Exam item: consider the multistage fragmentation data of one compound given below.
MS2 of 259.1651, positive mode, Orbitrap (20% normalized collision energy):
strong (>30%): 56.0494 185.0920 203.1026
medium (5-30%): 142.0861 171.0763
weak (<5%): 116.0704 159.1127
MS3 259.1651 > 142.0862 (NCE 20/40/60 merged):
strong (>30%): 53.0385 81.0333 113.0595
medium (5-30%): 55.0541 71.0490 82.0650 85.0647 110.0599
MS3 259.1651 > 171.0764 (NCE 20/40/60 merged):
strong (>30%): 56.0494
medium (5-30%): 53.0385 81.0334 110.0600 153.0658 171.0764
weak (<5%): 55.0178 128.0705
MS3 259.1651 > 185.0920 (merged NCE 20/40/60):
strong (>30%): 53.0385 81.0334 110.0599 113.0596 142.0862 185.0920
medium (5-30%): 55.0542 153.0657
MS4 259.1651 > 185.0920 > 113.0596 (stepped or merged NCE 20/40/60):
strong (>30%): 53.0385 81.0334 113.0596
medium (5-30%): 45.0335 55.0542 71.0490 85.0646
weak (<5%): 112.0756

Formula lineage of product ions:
C12H23N2O4+ -(C5H11NO2)-> C7H12NO2+
C12H23N2O4+ -(C5H12O)-> C7H11N2O3+
C12H23N2O4+ -(C4H10O)-> C8H13N2O3+ -(C2H4N2O)-> C6H9O2+
1. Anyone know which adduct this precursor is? [M+H]+
2. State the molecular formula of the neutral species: C12H22N2O4
3. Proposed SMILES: COC(=O)C1CN(C(=O)OC(C)(C)C)CCC1N
